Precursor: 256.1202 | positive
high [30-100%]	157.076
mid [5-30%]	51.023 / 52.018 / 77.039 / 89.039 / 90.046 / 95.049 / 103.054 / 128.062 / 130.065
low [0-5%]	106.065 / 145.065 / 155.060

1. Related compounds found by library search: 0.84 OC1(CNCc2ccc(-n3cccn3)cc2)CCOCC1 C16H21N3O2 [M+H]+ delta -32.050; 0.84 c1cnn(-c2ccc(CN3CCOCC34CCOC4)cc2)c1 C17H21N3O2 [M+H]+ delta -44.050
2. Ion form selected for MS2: [M+H]+
3. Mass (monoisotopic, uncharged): 255.1120
4. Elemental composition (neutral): C13H13N5O
5. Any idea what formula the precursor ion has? C13H14N5O+
6. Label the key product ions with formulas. 157.076 C10H9N2+; 90.046 C7H6+; 89.039 C7H5+
7. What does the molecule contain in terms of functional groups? alcohol; benzene ring; pyrazole
8. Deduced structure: OCc1cn(Cc2ccc(-n3cccn3)cc2)nn1
9. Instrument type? Orbitrap ID-X, MSn scans merged into one pseudo-MS2
10. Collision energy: NCE 15/20/40/60 merged
